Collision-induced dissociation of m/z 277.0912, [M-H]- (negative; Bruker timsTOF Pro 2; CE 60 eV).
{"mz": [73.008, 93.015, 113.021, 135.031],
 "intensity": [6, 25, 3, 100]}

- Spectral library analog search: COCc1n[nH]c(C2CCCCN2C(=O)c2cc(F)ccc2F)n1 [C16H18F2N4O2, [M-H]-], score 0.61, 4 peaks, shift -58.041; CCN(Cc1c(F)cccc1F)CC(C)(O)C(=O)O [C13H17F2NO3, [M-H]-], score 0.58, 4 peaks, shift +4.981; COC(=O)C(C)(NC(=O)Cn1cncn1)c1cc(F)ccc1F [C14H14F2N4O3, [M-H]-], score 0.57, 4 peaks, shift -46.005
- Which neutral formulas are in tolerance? C13H12F2N4O (+2.0 ppm), C11H17F2N2O2P (-3.9 ppm), C7H17ClF2N4O3 (+9.9 ppm); 26 CHNOPSFCl formulas within 10 ppm
- State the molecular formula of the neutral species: C13H12F2N4O
- The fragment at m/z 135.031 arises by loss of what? C8H8F2
- Structure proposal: O=C(Nc1n[nH]c(C2CCC2)n1)c1cc(F)ccc1F
